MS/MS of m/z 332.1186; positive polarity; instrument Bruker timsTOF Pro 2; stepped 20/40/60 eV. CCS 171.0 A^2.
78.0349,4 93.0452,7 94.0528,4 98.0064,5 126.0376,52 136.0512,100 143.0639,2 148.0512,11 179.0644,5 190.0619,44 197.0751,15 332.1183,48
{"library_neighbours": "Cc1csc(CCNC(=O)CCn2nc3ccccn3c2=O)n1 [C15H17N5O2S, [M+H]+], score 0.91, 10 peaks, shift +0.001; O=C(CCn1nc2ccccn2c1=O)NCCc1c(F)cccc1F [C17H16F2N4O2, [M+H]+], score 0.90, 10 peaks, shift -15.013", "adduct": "[M+H]+", "formula": "C15H17N5O2S", "smiles": "O=C(CCn1nc2ccccn2c1=O)NCCCc1nccs1"}
